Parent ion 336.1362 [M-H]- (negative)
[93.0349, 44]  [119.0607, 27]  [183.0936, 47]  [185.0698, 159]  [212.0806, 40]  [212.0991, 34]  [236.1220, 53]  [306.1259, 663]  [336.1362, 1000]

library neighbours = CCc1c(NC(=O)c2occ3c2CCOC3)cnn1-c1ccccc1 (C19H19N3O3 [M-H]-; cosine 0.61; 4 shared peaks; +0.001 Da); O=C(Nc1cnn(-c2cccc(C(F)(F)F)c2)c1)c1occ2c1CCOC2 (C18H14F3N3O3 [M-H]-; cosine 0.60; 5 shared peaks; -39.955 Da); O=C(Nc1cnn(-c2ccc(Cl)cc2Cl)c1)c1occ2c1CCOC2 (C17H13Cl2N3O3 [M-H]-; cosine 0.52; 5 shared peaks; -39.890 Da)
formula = C19H19N3O3
fragments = 306.1259 C18H16N3O2-, 236.1220 C15H14N3-, 93.0349 C6H5O-
rdbe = 12
smiles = Cc1ccc(-n2cc(NC(=O)c3occ4c3CCOC4)cn2)c(C)c1
instrument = Bruker timsTOF Pro 2
collision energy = stepped 20/40/60 eV
